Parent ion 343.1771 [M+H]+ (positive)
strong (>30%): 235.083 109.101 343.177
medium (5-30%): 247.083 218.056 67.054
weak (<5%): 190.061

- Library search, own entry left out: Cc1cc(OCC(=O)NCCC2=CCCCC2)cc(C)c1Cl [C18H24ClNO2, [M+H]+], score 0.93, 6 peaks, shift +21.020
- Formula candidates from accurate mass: C18H22N4O3 (+1.8 ppm), C18H30O2S2 (+3.2 ppm), C14H30O7S (-4.1 ppm); 48 CHNOPSFCl formulas within 10 ppm
- What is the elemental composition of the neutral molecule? C18H22N4O3
- Neutral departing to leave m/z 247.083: C7H12
- Proposed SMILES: Cn1c(=O)c2ccc(C(=O)NCCC3=CCCCC3)nc2n(C)c1=O
- Instrument: Bruker timsTOF Pro 2
- Which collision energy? 20 eV
- Collision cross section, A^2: 184.6
